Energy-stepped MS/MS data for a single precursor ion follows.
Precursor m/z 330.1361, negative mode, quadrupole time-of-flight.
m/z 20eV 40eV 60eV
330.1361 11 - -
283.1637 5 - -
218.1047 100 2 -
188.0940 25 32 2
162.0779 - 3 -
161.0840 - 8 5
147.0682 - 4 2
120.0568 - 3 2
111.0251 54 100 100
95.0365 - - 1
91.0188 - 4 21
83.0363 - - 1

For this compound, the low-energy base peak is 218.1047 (C10H12N5O-) and the high-energy base peak is 111.0251 (C6H4FO-).
Which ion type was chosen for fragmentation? [M-H]-. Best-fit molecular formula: C16H18FN5O2. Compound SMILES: C(Nc1cc(CC)nc2ncnn12)C(O)COc1cccc(F)c1.
